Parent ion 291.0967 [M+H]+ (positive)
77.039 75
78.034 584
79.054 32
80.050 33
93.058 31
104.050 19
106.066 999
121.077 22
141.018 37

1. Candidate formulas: C15H15FN2OS (+1.8 ppm), C8H19ClN2O7 (+4.6 ppm), C7H14ClF3N6O (+8.5 ppm), C7H12ClFN10 (-8.5 ppm), C6H14F3N6O2P (+9.1 ppm); 47 CHNOPSFCl formulas within 10 ppm
2. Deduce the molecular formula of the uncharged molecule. C15H15FN2OS
3. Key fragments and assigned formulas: 141.018 C7H6FS+; 93.058 C6H7N+; 80.050 C5H6N+; 79.054 C6H7+; 78.034 C5H4N+; 77.039 C6H5+
4. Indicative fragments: 77.039 = phenyl
5. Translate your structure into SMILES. CC(NC(=O)CSc1ccc(F)cc1)c1ccccn1
6. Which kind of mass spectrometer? Bruker timsTOF Pro 2
7. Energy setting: 60 eV
8. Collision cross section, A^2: 161.5
